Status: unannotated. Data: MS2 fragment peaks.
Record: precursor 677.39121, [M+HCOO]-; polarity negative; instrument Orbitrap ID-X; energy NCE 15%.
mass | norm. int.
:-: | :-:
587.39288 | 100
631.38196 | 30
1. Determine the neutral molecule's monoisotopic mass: 632.3924
2. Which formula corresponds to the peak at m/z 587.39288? C35H55O7-
3. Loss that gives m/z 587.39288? C2H2O4
4. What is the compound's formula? C36H56O9
5. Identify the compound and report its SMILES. CC1CCC2(C(=O)O)CCC3(C(=O)O)C(=CCC4C5(C)CCC(OC6OC(C)C(O)C(O)C6O)C(C)(C)C5CCC43C)C2C1C
